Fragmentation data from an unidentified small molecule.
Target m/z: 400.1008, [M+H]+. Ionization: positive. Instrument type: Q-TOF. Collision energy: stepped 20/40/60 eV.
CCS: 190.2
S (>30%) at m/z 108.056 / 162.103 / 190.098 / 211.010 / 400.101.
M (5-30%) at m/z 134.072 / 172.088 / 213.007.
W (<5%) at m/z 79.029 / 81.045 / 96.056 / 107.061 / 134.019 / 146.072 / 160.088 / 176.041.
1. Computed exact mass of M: 399.0921
2. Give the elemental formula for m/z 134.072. C7H8N3+
3. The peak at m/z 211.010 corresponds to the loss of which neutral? C10H11N3O
4. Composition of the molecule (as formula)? C19H18ClN5OS
5. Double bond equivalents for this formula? 13
6. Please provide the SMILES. O=C(Nc1nc(-c2ccccc2Cl)cs1)C1CCN(c2cnccn2)CC1
